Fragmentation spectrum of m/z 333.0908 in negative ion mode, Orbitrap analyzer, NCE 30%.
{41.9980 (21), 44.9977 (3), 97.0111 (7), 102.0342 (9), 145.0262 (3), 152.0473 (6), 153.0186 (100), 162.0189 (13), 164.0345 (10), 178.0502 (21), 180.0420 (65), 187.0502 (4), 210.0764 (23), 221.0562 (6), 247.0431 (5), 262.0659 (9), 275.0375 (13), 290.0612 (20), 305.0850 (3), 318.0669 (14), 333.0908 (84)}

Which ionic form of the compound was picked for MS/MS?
[M-H]-
Anyone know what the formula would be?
C16H18N2O4S
Note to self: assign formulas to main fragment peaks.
210.0764 C10H12NO4-; 180.0420 C9H8O4-; 178.0502 C9H8NO3-
Annotated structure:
c1(C=NNC(=O)c2cc(OC)c(OC)c(OC)c2)ccsc1C
